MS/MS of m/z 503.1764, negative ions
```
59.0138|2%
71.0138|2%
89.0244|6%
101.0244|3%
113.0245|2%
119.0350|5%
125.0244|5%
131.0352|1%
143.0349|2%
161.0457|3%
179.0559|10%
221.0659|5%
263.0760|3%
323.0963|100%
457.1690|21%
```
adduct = [M+HCOO]-
formula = C21H30O11
smiles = C=CCc1ccc(OC2OC(COC3OC(CO)C(O)C(O)C3O)C(O)C(O)C2O)cc1
name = 2-(hydroxymethyl)-6-[[3,4,5-trihydroxy-6-(4-prop-2-enylphenoxy)oxan-2-yl]methoxy]oxane-3,4,5-triol
instrument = Orbitrap ID-X
collision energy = NCE 15%
